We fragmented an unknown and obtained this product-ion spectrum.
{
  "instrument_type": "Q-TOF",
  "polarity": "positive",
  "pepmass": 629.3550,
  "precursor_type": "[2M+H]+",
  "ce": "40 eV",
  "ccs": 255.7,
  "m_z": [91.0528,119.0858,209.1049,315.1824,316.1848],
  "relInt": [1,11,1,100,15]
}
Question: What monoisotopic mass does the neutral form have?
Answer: 314.1743
Question: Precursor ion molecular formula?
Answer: C34H45N8O4+
Question: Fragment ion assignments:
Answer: 315.1824 C17H23N4O2+, 119.0858 C9H11+
Question: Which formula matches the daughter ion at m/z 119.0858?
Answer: C9H11+
Question: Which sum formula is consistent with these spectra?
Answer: C17H22N4O2
Question: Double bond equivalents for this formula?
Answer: 9
Question: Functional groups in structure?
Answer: amide, benzene ring
Question: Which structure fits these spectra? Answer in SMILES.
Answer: C1CC(C(=O)N(C)Cc2cc(C)cc(C)c2)Cn2c1n[nH]c2=O
